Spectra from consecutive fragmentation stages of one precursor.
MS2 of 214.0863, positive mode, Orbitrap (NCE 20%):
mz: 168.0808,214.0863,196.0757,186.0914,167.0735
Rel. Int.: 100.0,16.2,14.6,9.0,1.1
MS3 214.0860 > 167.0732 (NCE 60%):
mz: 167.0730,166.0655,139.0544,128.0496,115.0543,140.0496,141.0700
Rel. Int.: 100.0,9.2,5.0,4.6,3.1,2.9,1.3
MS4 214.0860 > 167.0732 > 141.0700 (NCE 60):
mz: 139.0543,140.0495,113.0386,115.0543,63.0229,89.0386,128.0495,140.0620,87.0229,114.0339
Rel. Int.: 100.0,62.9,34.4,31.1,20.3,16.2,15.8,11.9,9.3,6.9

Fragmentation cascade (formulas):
C13H12NO2+ -(CH3O2)-> C12H9N+ -(CN)-> C11H9+
Ion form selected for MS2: [M+H]+
What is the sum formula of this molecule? C13H11NO2
SMILES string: O=C(O)c1nc2ccccc2cc1C1CC1
